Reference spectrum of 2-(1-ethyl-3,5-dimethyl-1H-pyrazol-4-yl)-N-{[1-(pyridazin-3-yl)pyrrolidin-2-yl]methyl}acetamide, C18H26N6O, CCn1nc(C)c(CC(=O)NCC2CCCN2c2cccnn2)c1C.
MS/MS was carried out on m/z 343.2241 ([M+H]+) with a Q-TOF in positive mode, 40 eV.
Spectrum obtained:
# Abundant (over 30%)
137.1078 [C8H13N2+] / 162.1032 [C9H12N3+]
# Less abundant (5 to 30%)
108.0559 [C5H6N3+] / 109.0765 [C6H9N2+] / 179.1301 [C9H15N4+]
# Low abundance (up to 5%)
120.0563 [C6H6N3+] / 134.0712 [C7H8N3+] / 165.1031 [C9H13N2O+]
CCS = 187.0
